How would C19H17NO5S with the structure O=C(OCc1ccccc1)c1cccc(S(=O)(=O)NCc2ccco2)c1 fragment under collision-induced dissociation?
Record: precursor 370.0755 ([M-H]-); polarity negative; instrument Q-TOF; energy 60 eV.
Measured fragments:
Peak m/z = 76.033; 120.024; 120.020; 91.042; 64.971; 63.964; 155.004; 92.026; 160.010; 67.020; 92.051; 159.045; 159.050; 143.050; 114.053
height = 100.0; 55.0; 28.2; 27.4; 20.0; 19.3; 15.5; 8.3; 8.2; 6.9; 6.4; 6.2; 4.3; 3.9; 3.1
ion = C6H4-; -; -; -; HO2S-; O2S-; -; -; C5H6NO3S-; C4H3O-; -; -; -; -; -
CCS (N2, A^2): 190.6
